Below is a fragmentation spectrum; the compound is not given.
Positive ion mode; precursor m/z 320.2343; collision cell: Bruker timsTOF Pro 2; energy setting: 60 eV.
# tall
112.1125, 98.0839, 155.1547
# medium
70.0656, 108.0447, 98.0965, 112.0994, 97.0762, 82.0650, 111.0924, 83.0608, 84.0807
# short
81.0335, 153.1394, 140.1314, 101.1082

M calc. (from [M+H]+): 320.2343 - 1.0073 = 319.2270 Da
10 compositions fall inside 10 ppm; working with C18H29N3O2 (+3.3 ppm; RDBE 6).
Consistent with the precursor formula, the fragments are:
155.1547 C9H19N2+, loss of C9H11NO2
112.1125 C7H14N+, loss of C11H16N2O2
112.0994 C6H12N2+, loss of C12H18NO2
108.0447 C6H6NO+, loss of C12H24N2O
98.0965 C6H12N+, loss of C12H18N2O2
98.0839 C5H10N2+, loss of C13H20NO2
70.0656 C4H8N+, loss of C14H22N2O2
Formula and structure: C18H29N3O2; CCOc1ccc(NC(=O)C(C(C)C)N2CCN(C)CC2)cc1
